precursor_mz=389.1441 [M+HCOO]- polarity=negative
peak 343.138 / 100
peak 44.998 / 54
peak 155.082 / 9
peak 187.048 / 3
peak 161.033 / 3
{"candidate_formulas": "C15H19F3N4O2 (-0.3 ppm), C11H25ClN4O6 (-1.1 ppm), C12H26ClFN4O2S (+2.9 ppm); 34 CHNOPSFCl formulas within 5 ppm", "formula": "C15H19F3N4O2", "fragments": "343.138 C15H18F3N4O2-, 187.048 C8H6F3N2-, 155.082 C7H11N2O2-", "neutral_losses": "CH2O2 (formic acid from the adduct) to 343.138", "smiles": "CC(C)CNC(=O)N1CCN(c2ccnc(C(F)(F)F)c2)C(=O)C1", "instrument": "Orbitrap ID-X", "collision_energy": "20% (normalized)"}
